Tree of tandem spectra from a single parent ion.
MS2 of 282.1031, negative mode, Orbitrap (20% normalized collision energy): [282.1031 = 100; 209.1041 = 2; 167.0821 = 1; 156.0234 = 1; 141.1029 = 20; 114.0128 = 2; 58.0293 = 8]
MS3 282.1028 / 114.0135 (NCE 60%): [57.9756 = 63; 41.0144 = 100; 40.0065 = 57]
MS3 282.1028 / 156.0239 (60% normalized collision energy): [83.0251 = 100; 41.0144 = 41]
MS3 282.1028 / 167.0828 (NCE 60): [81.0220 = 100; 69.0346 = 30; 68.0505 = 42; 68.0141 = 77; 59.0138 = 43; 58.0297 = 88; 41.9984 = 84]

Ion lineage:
C11H16N5O2S-, minus C8H12N2O2 gives C3H4N3S-
C11H16N5O2S-, minus C6H10N2O gives C5H6N3OS-
C11H16N5O2S-, minus C3H5N3S gives C8H11N2O2-
Question: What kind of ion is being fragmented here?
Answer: [M-H]-
Question: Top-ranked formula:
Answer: C11H17N5O2S
Question: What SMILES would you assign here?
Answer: N1(C(C)=O)CCCN(C(=O)Nc2nnc(C)s2)CC1
